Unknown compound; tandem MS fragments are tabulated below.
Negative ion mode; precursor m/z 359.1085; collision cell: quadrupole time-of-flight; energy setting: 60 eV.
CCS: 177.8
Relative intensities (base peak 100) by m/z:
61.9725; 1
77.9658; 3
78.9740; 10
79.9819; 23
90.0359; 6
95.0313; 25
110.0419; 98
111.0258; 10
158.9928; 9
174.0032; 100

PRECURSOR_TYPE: [M-H]-
What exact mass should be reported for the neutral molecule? 360.1155
Composition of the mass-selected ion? C15H20FN2O5S-
Top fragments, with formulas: 174.0032 C6H5FNO2S-; 158.9928 C6H4FO2S-; 95.0313 C6H4F-; 79.9819 H2NO2S-; 78.9740 HNO2S-
What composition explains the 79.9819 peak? H2NO2S-
Product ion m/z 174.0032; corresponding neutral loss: C9H15NO3
Give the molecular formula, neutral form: C15H21FN2O5S
Rings/DBs: 6
Functional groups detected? amide, alcohol, sulfonamide, benzene ring, aryl fluoride
Enter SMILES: O=C(CCCNS(=O)(=O)c1ccc(F)cc1)NC1(CO)CCOC1
